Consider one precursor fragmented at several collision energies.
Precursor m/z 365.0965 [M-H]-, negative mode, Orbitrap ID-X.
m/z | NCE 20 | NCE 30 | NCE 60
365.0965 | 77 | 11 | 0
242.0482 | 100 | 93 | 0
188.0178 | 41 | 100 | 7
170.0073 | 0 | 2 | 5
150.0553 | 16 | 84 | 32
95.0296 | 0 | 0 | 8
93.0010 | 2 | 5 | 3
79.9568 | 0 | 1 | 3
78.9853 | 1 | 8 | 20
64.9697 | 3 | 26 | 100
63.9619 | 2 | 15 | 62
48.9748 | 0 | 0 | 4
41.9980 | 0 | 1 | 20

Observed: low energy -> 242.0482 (C10H12NO4S-) base peak; high energy -> 64.9697 (HO2S-) base peak.
Annotate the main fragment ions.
242.0482 C10H12NO4S-, 150.0553 C8H8NO2-, 78.9853 CH3O2S-, 64.9697 HO2S-, 63.9619 O2S-, 41.9980 CNO-
Best-fit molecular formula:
C17H19FN2O4S
Canonical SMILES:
COc1cccc(C(=O)NCCS(=O)(=O)NCc2ccc(F)cc2)c1
